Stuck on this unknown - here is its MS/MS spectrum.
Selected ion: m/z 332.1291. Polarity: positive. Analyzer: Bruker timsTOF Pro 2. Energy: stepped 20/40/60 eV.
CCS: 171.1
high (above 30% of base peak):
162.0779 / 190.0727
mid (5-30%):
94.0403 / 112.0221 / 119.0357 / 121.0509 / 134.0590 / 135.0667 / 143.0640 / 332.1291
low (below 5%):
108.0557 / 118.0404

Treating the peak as [M+H]+ leaves a neutral of 332.1291 - 1.0073 = 331.1218 Da.
57 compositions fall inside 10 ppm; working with C14H17N7OS (+0.9 ppm; RDBE 10).
Explaining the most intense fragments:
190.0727 C8H8N5O+, loss of C6H10N2S
162.0779 C7H8N5+, loss of C7H10N2OS
143.0640 C6H11N2S+, loss of C8H7N5O
121.0509 C5H5N4+, loss of C9H13N3OS
119.0357 C5H3N4+, loss of C9H15N3OS
112.0221 C5H6NS+, loss of C9H12N6O
Substructure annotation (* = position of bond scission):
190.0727 *C(=O)CN(C)c1ncnc2nc[nH]c12
162.0779 *CN(C)c1ncnc2nc[nH]c12
143.0640 *N(C)Cc1csc(C)n1
121.0509 *c1ncnc2nc[nH]c12
Structure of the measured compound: N-methyl-2-[methyl(7H-purin-6-yl)amino]-N-[(2-methyl-1,3-thiazol-4-yl)methyl]acetamide, C14H17N7OS, Cc1nc(CN(C)C(=O)CN(C)c2ncnc3nc[nH]c23)cs1.
